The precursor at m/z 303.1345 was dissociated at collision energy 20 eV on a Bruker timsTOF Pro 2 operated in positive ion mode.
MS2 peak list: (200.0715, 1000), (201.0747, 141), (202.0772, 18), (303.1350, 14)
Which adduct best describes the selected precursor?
[M+H]+
Assigned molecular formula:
C16H18N2O4
Inferred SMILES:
COC(=O)CCNC(=O)c1c[nH]cc1-c1cccc(OC)c1
